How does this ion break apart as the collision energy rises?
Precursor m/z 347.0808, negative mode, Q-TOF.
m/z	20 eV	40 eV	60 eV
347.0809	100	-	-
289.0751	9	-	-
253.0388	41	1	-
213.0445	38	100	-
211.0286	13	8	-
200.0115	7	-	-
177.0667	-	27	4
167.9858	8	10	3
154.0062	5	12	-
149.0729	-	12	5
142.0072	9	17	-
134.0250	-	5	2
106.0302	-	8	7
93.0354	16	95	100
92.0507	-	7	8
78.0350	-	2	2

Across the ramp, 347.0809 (C17H16ClN2O4-) is the base peak at the low end and 93.0354 (C6H5O-) at the high end.
1. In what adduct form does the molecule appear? [M-H]-
2. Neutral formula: C17H17ClN2O4
3. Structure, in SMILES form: CC(NC(=O)COc1ccccc1)C(=O)Nc1ccc(O)c(Cl)c1
